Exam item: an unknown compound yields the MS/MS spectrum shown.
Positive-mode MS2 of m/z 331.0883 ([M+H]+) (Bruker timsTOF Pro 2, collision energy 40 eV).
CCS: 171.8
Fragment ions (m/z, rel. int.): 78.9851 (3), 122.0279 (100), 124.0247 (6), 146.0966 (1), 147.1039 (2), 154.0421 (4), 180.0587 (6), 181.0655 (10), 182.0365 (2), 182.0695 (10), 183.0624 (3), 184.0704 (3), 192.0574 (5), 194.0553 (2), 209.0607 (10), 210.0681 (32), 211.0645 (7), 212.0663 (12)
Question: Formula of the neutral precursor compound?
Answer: C14H19ClN2O3S
Question: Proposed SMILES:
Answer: Cc1cc(Cl)cc2c1N(C(=O)CN(C)S(C)(=O)=O)CCC2
Question: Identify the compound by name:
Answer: N-[2-(6-chloro-8-methyl-1,2,3,4-tetrahydroquinolin-1-yl)-2-oxoethyl]-N-methylmethanesulfonamide
